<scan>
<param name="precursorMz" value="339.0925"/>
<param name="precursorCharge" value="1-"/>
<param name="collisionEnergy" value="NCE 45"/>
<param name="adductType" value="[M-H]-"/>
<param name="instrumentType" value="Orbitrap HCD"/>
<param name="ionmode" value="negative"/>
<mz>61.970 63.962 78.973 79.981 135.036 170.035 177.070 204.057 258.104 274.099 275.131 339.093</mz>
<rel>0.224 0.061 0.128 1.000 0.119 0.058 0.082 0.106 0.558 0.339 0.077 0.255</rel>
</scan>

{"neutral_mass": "340.1005", "precursor_ion": "C14H16FN4O3S-", "fragments": "258.104 C14H13FN3O-; 177.070 C6H13N2O2S-; 170.035 C9H4N3O-; 135.036 C7H4FN2-; 79.981 H2NO2S-; 78.973 HNO2S-; 63.962 O2S-; 61.970 NOS-", "formula": "C14H17FN4O3S", "rdbe": "8", "groups": "amide; sulfonamide; benzene ring; piperidine; imidazole; aryl fluoride", "smiles": "NS(=O)(=O)CC1CCCN(C(=O)c2cc3nc[nH]c3cc2F)C1"}
